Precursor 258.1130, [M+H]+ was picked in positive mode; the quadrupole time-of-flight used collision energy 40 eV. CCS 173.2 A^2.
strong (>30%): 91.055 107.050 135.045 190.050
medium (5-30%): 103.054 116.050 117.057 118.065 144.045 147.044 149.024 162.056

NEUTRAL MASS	257.1052
FORMULA	C15H15NO3
SMILES	O=C(OC1(C)CCC1)c1ccc(-c2cnco2)cc1
